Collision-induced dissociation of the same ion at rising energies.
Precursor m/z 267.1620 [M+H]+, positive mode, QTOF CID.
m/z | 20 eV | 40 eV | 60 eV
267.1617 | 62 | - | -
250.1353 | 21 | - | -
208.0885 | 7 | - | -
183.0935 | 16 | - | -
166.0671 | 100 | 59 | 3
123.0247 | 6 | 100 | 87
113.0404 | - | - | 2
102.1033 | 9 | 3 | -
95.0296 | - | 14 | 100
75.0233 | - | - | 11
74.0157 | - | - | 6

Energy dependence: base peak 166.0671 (C9H9FNO+) at low CE -> 95.0296 (C6H4F+) at high CE.
FRAGMENTS: 250.1353 C13H17FN3O+, 166.0671 C9H9FNO+, 123.0247 C7H4FO+, 95.0296 C6H4F+, 75.0233 C6H3+
FORMULA: C13H19FN4O
NAME: N-(2-{[amino(propylamino)methylidene]amino}ethyl)-4-fluorobenzamide
SMILES: CCCNC(N)=NCCNC(=O)c1ccc(F)cc1
